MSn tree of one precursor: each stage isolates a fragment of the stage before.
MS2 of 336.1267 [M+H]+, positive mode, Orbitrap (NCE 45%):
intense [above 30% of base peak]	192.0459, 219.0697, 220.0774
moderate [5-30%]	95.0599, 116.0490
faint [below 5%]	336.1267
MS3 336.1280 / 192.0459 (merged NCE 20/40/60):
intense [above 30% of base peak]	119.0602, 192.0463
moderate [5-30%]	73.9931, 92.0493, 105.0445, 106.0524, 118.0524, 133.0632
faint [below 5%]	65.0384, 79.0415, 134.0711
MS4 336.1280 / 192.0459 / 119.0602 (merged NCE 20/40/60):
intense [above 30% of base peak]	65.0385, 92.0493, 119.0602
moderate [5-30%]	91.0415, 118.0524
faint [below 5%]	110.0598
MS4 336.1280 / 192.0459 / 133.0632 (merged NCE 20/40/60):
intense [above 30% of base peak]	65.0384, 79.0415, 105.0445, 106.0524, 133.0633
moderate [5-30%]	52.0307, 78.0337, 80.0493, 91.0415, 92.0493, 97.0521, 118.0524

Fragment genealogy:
C18H18N5S+, minus C10H10N gives C8H8N4S+, minus CHNS gives C7H7N3+
Formula: C18H17N5S
Smiles: c1cc(-c2nnc(SCc3ccccc3C#N)n2CC)ccc1N
